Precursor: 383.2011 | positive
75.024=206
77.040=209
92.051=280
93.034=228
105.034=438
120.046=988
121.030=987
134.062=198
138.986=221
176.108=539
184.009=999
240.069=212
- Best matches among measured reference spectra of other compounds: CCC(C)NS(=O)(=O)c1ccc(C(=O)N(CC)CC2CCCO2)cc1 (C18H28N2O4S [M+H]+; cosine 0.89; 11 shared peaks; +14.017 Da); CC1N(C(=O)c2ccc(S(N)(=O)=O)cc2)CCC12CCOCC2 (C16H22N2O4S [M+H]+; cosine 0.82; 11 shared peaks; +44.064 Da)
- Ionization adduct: [M+H]+
- Deduce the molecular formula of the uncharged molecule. C19H30N2O4S
- State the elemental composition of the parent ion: C19H31N2O4S+
- Label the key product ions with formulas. 184.009 C7H6NO3S+; 121.030 C4H9O2S+; 120.046 C7H6NO+
- Deduced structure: CCCC1(O)CCN(C(=O)c2ccc(S(=O)(=O)NC(C)CC)cc2)CC1
- Instrument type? Bruker timsTOF Pro 2
- Collision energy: 60 eV
- Collision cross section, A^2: 202.3
